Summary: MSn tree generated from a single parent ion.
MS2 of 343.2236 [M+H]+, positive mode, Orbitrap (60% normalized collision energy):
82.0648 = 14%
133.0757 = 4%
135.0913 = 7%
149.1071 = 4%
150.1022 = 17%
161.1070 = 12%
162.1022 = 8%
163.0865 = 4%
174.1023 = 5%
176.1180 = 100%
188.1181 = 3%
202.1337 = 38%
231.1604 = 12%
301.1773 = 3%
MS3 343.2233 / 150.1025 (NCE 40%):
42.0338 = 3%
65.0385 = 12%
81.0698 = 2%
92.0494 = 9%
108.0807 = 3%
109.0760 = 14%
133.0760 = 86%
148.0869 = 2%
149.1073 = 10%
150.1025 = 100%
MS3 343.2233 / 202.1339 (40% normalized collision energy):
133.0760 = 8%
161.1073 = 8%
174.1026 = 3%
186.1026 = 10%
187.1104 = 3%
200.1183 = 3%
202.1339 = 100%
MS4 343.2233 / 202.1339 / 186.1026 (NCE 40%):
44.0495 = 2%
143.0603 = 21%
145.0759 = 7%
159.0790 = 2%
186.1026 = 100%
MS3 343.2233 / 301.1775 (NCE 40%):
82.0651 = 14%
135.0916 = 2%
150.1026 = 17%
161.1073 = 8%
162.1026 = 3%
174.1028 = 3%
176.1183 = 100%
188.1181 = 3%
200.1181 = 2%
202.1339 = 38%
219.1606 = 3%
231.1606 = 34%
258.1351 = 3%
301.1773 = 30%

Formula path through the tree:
C18H27N6O+, minus C10H15N3O gives C8H12N3+
C18H27N6O+, minus C6H11N3O gives C12H16N3+, minus CH4 gives C11H12N3+
C18H27N6O+, minus C3H6 gives C15H21N6O+
Q: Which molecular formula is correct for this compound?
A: C18H26N6O
Q: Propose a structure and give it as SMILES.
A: c12c(nc(C)nc1N1CCN(Cc3nc(C(C)C)no3)CC1)CCC2
